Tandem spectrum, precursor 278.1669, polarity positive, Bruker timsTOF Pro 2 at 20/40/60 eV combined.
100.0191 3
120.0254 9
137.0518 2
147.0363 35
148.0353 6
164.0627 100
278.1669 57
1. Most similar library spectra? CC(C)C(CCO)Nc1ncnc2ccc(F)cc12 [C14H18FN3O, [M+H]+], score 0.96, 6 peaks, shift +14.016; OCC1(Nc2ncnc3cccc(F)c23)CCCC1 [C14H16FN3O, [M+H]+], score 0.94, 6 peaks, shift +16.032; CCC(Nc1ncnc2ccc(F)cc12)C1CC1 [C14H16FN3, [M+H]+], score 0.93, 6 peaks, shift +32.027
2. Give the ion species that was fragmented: [M+H]+
3. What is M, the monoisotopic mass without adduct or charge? 277.1590
4. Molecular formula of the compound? C15H20FN3O
5. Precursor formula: C15H21FN3O+
6. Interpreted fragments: 164.0627 C8H7FN3+; 147.0363 C8H4FN2+
7. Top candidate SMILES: CCC(CC(C)CO)Nc1ncnc2ccc(F)cc12
